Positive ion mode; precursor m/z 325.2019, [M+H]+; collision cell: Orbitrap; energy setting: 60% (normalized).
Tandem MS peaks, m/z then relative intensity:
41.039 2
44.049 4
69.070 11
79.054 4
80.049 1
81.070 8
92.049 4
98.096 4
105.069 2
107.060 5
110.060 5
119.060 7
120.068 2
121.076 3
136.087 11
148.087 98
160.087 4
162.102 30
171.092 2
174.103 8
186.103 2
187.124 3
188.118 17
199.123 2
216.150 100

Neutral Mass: 324.1950
Precursor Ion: C19H25N4O+
Fragments: 216.150 C13H18N3+; 188.118 C11H14N3+; 162.102 C9H12N3+; 148.087 C8H10N3+; 136.087 C7H10N3+
Formula: C19H24N4O
Rdbe: 10
Groups: aniline nitrogen; pyridine; piperidine; pyrimidine
Smiles: Cc1cccnc1OCC1CCN(c2ncnc3c2CCC3)CC1
